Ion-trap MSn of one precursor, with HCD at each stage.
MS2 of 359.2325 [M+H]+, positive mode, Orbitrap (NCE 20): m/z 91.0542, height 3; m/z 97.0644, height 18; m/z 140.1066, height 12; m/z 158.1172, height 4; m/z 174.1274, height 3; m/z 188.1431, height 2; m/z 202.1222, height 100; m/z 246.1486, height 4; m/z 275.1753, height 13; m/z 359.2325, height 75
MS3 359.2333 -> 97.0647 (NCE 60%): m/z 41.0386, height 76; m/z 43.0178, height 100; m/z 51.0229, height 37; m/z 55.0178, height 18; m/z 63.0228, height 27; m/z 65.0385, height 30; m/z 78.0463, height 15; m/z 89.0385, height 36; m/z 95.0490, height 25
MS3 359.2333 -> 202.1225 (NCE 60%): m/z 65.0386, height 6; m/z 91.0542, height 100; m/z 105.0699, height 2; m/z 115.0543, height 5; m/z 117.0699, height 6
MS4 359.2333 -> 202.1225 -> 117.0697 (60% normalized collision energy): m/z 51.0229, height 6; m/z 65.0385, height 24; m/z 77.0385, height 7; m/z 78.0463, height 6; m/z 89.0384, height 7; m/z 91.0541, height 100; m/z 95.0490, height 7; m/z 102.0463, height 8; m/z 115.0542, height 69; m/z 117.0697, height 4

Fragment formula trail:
C21H31N2O3+ -(C15H22N2O2)-> C6H9O+
C21H31N2O3+ -(C8H15NO2)-> C13H16NO+ -(C4H7NO)-> C9H9+
Which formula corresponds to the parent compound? C21H30N2O3
Output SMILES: O=C(N1CCC(Cc2ccccc2)CC1)N1CCOC2(CCCOC2)C1
